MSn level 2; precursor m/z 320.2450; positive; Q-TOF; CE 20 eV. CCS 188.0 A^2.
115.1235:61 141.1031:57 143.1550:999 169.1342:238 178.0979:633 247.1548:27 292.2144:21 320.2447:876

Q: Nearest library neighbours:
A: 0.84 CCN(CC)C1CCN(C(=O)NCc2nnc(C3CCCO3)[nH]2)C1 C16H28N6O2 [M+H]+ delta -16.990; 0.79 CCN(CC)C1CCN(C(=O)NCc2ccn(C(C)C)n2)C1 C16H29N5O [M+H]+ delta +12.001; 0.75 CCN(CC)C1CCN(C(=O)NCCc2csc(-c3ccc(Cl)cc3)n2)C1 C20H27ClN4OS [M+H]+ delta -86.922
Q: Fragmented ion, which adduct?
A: [M+H]+
Q: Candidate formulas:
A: C17H29N5O (+1.6 ppm), C17H37NS2 (+3.1 ppm), C15H34N3O2P (-3.6 ppm), C16H34ClN3O (-4.1 ppm), C16H33NO5 (+5.8 ppm); 7 CHNOPSFCl formulas within 10 ppm
Q: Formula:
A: C17H29N5O
Q: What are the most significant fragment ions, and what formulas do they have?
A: 178.0979 C9H12N3O+, 169.1342 C9H17N2O+, 143.1550 C8H19N2+, 141.1031 C7H13N2O+, 115.1235 C6H15N2+
Q: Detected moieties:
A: tertiary amine, urea, pyrrolidine, pyrimidine
Q: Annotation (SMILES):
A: n1cc(NC(=O)N2CCC(N(CC)CC)C2)cnc1C(C)(C)C
